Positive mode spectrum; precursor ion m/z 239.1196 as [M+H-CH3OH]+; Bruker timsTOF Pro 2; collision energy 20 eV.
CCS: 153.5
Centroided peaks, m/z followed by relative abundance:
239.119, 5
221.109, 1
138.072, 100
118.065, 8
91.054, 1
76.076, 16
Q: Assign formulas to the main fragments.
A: 138.072 C8H9FN+; 118.065 C8H8N+; 76.076 C3H10NO+
Q: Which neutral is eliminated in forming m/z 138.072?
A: C4H7NO2
Q: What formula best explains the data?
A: C13H19FN2O3
Q: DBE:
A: 5
Q: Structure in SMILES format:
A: COC(CNC(=O)NC(C)CO)c1ccc(F)cc1
